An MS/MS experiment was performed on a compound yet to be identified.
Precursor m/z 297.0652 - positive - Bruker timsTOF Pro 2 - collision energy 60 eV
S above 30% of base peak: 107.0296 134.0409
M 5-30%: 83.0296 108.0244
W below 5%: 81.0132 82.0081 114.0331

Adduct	[M+H]+
Neutral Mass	296.0573
Precursor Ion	C14H9F4N2O+
Fragments	114.0331 C8H4N+; 107.0296 C7H4F+
Formula	C14H8F4N2O
Smiles	N#Cc1ccc(Cn2cc(C(F)(F)F)ccc2=O)c(F)c1
Name	3-fluoro-4-{[2-oxo-5-(trifluoromethyl)-1,2-dihydropyridin-1-yl]methyl}benzonitrile
